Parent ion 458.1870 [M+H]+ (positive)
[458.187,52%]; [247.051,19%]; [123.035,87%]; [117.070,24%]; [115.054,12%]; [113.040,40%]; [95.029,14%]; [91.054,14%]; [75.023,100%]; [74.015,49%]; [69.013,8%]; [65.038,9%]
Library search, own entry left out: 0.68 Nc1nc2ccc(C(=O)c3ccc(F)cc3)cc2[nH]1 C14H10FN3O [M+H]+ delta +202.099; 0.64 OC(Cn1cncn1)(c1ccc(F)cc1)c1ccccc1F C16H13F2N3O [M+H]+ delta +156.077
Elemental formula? C27H24FN3O3
Rings/DBs: 17
What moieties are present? amide, methoxy, benzene ring, aryl fluoride
Which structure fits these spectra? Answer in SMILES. COc1cc(=O)n(-c2ccc(F)cc2)nc1C(=O)NCCC(c1ccccc1)c1ccccc1
Which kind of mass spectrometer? Orbitrap ID-X, MSn scans merged into one pseudo-MS2
Which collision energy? merged NCE 20/40/45/60
